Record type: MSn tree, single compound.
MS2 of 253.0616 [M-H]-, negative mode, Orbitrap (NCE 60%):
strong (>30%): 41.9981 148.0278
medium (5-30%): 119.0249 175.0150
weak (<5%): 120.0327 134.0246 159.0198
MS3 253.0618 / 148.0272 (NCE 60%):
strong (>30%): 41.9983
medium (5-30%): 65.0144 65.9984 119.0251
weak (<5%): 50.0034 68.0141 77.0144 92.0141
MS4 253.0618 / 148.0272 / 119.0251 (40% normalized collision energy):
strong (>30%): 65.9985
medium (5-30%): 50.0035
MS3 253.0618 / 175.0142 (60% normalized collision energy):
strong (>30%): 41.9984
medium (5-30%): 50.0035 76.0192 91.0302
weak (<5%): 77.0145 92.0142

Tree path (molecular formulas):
C14H9N2O3-, minus C7H5O gives C7H4N2O2-, minus CHO gives C6H3N2O-
C14H9N2O3-, minus C6H6 gives C8H3N2O3-
{"formula": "C14H10N2O3", "smiles": "O=C(Nc1ccc2oc(=O)[nH]c2c1)c1ccccc1"}
